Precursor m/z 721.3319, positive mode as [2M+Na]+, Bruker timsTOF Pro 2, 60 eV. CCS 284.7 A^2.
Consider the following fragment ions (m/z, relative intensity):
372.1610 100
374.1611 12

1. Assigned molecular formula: C19H27NO3S
